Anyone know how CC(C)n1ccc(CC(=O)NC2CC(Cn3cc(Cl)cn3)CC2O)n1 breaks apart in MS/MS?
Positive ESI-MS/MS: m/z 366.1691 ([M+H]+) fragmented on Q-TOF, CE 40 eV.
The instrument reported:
│ ProductMz │ norm. int. [%] │ assignment │
│ 77.039 │ 21 │ C6H5+ │
│ 79.055 │ 62 │ C6H7+ │
│ 81.046 │ 60 │ C4H5N2+ │
│ 96.082 │ 45 │ C6H10N+ │
│ 97.065 │ 11 │ C6H9O+ │
│ 103.006 │ 19 │ C3H4ClN2+ │
│ 108.056 │ 8 │ C5H6N3+ │
│ 109.040 │ 33 │ C5H5N2O+ │
│ 114.092 │ 26 │ C6H12NO+ │
│ 123.092 │ 100 │ C7H11N2+ │
│ 151.087 │ 38 │ C8H11N2O+ │
│ 199.064 │ 15 │ C9H12ClN2O+ │
